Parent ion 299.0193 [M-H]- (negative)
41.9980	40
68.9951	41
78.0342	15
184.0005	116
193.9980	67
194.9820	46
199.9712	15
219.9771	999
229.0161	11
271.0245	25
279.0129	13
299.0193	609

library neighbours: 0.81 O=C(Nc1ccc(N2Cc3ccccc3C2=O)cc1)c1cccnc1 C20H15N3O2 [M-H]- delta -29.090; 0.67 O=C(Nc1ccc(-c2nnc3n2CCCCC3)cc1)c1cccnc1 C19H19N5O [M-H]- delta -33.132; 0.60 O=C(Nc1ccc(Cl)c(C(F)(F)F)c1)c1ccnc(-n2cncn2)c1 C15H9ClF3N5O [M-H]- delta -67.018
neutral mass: 300.0277
formula: C13H8ClF3N2O
fragments: 219.9771 C8H2ClF3NO-, 193.9980 C7H4ClF3N-, 184.0005 C8HF3NO-, 68.9951 CF3-, 41.9980 CNO-
diagnostic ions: 41.9980 = cyanate
smiles: O=C(Nc1cc(Cl)ccc1C(F)(F)F)c1ccncc1
instrument: Orbitrap ID-X
collision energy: 45% (normalized)
